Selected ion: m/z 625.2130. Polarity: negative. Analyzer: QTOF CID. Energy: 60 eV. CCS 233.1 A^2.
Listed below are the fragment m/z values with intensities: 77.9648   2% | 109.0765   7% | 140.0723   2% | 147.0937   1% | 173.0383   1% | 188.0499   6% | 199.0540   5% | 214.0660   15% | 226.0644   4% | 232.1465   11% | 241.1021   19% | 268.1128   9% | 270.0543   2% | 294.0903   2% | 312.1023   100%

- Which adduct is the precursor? [2M-H]-
- Formula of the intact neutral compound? C13H19N3O4S
- Write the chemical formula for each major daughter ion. 312.1023 C13H18N3O4S-; 268.1128 C12H18N3O2S-; 109.0765 C6H9N2-
- SMILES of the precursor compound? CC(C)n1cc(S(=O)(=O)N2C3CCC2C(C(=O)O)C3)cn1
